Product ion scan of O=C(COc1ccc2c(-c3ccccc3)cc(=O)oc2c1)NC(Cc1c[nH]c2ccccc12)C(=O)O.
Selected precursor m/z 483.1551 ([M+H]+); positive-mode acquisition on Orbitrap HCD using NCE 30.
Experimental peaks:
130.0651[1.00]; 144.0808[0.07]; 146.0600[0.06]; 158.0838[0.03]; 159.0916[0.13]; 170.0601[0.10]; 171.0918[0.20]; 182.0839[0.02]; 183.0917[0.06]; 185.0710[0.03]; 188.0706[0.66]; 199.0867[0.07]; 200.0945[0.10]; 239.0704[0.07]; 251.0701[0.06]; 296.0918[0.08]; 419.1392[0.02]; 437.1494[0.36]
